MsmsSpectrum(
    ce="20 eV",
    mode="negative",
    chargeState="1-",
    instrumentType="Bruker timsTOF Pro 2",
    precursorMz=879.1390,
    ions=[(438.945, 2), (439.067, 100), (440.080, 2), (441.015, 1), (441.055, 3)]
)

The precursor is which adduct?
[2M-H]-
Molecule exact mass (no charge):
440.0736
Molecular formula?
C22H21BrN2O3
Which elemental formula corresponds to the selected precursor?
C44H41Br2N4O6-
Major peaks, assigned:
439.067 C22H20BrN2O3-
